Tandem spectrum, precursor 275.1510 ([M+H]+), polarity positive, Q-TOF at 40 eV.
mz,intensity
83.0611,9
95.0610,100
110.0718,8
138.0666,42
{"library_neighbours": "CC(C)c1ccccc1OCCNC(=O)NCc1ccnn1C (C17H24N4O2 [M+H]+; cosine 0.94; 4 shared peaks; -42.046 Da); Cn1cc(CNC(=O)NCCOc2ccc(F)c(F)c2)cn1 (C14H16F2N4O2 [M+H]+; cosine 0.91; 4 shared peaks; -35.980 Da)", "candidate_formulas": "C14H18N4O2 (+2.7 ppm), C11H22ClF3N2 (+5.0 ppm), C8H20F2N4O4 (-5.6 ppm), C9H18F4N4O (+7.5 ppm); 13 CHNOPSFCl formulas within 10 ppm", "formula": "C14H18N4O2", "fragments": "138.0666 C6H8N3O+, 110.0718 C5H8N3+, 95.0610 C5H7N2+, 83.0611 C4H7N2+", "smiles": "Cn1nccc1CNC(=O)NCCOc1ccccc1"}
